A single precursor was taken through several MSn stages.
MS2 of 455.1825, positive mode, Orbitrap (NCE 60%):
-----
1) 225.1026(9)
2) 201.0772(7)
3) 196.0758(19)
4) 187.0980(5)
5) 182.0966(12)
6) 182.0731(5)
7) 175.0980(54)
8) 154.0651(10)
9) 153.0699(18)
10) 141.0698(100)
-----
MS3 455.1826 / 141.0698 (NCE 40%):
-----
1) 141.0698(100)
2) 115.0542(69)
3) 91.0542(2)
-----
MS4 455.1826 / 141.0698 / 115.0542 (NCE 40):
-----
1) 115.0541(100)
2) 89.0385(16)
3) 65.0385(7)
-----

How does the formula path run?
C25H23N6O3+, minus C14H14N6O3 gives C11H9+, minus C2H2 gives C9H7+
Q: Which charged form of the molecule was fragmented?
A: [M+H]+
Q: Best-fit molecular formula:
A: C25H22N6O3
Q: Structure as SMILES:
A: Cc1nc(-c2ccc(NC(=O)CN3C(=O)NC(C)(c4ccc5ccccc5c4)C3=O)cc2)n[nH]1
